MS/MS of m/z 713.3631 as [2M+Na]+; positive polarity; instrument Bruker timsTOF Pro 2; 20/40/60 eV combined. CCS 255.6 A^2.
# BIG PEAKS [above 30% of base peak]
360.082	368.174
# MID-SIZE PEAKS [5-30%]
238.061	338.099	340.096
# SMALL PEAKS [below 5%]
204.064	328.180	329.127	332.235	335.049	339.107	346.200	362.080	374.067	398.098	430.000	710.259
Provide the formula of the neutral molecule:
C19H24FN3O2
Formula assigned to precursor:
C38H48F2N6NaO4+
Suggested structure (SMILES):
Cn1cc(-c2ccc(F)c(C(=O)NCC3(C)CCCCC3O)c2)cn1
